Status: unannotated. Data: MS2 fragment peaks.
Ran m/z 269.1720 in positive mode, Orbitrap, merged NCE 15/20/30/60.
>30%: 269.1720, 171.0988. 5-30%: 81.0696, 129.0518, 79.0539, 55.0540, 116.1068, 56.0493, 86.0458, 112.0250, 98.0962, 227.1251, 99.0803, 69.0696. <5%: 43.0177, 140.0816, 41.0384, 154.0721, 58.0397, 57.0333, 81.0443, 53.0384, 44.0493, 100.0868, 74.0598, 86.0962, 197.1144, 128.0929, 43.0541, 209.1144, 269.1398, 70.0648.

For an [M+H]+ ion, the uncharged species has mass 269.1720 - 1.0073 = 268.1647 Da.
Exam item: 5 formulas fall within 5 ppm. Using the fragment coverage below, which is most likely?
C11H20N6O2 -0.2 ppm, 100%
C13H23F3O2 -1.1 ppm, 51%
C16H22F2O +3.2 ppm, 33%
C8H21FN6O3 -4.4 ppm, 35%
For C11H20N6O2, m/z 116.1068 corresponds to C6H14NO+; C13H23F3O2 offers no such fragment.
In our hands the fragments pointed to C11H20N6O2: -0.2 ppm, RDBE 5.
Candidate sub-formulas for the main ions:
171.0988 C5H11N6O+, loss of C6H10O
129.0518 C2H5N6O+, loss of C9H16O
116.1068 C6H14NO+, loss of C5H7N5O
81.0696 C6H9+, loss of C5H12N6O2
79.0539 C6H7+, loss of C5H14N6O2
56.0493 C3H6N+, loss of C8H15N5O2
55.0540 C4H7+, loss of C7H14N6O2
Best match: n1(C(C)C)nnc(NC(=O)NC2CCOC2CC)n1 [C11H20N6O2]
